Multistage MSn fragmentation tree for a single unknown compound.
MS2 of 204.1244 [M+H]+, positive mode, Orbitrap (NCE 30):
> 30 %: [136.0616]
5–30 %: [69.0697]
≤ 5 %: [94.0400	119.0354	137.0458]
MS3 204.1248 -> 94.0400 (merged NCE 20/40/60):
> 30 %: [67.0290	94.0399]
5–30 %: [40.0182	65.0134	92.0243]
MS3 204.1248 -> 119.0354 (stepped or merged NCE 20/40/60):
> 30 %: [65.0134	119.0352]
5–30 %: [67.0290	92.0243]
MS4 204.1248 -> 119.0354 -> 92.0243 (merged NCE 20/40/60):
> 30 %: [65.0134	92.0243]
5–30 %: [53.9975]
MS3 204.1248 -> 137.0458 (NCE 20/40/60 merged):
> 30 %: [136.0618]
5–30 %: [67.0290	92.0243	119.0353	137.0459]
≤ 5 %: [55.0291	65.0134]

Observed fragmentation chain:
C10H14N5+ -(C5H11N)-> C5H3N4+ -(CHN)-> C4H2N3+
{"formula": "C10H13N5", "class": "Organoheterocyclic compounds > Imidazopyrimidines > Purines and purine derivatives", "smiles": "Nc1ncn(CC=C(C)C)c2ncnc1-2", "name": "Triacanthine"}
